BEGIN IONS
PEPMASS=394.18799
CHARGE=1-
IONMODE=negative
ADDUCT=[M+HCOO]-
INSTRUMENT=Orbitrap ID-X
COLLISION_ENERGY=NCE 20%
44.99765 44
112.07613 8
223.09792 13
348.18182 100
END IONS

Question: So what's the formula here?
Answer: C20H23N5O
Question: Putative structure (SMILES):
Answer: c1(C)ccc(-c2nc3cnccn3c2NCCC(=O)NCC2CC2)cc1
Question: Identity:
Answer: N-(CYCLOPROPYLMETHYL)-3-{[2-(4-METHYLPHENYL)IMIDAZO[1,2-A]PYRAZIN-3-YL]AMINO}PROPANAMIDE
